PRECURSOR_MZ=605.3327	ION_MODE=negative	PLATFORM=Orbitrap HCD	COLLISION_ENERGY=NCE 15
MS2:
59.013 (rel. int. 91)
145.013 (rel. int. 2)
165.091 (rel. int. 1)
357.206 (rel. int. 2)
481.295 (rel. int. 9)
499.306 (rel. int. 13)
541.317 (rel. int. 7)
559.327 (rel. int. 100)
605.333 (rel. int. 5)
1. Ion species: [M+HCOO]-
2. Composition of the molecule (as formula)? C32H48O8
3. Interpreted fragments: 559.327 C32H47O8-, 499.306 C30H43O6-, 59.013 C2H3O2-
4. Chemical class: Lipids and lipid-like molecules / Steroids and steroid derivatives
5. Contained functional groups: ester; ketone; alcohol; steroid-type tetracycle
6. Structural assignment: CC(=O)OC(C)(C)CCC(=O)C(C)(O)C1C(O)CC2(C)C3CC=C4C(CC(O)C(=O)C4(C)C)C3(C)C(=O)CC12C
7. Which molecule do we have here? Dihydrocucurbitacin b
